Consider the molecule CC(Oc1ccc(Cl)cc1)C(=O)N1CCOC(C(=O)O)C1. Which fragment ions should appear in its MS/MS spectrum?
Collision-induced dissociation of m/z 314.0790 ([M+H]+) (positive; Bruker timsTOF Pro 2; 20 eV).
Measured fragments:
strong (>30%): 132.0660 [C5H10NO3+] 155.0262 [C8H8ClO+] 187.0840 [C8H13NO4+] 314.0793 [C14H17ClNO5+]
medium (5-30%): 86.0602 [C4H8NO+] 131.0579 [C5H9NO3+] 140.0711 [C7H10NO2+] 142.0863 [C7H12NO2+] 158.0815 [C7H12NO3+] 186.0763 [C8H12NO4+] 268.0737 [C13H15ClNO3+]
weak (<5%): 127.0314 [C7H8Cl+]
